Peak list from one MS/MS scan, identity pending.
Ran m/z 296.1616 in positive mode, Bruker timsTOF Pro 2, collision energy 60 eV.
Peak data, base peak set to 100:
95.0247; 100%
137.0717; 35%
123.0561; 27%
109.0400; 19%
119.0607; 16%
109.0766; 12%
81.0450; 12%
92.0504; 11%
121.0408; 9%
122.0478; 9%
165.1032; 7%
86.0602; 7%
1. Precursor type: [M+H]+
2. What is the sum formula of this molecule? C14H21N3O4
3. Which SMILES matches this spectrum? CCn1cc(C(=O)N2CCOC(C(=O)O)C2)c(C(C)C)n1
4. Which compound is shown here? 4-[1-ethyl-3-(propan-2-yl)-1H-pyrazole-4-carbonyl]morpholine-2-carboxylic acid
